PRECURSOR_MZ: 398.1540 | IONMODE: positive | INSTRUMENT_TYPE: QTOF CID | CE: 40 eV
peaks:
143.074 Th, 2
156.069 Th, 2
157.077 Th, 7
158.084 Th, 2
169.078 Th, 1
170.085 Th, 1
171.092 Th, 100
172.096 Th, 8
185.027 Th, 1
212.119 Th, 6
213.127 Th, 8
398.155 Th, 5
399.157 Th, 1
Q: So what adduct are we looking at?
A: [M+H]+
Q: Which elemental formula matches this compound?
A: C21H23N3O3S
Q: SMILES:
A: COc1ccc(C)cc1S(=O)(=O)N1CCN(c2cncc3ccccc23)CC1
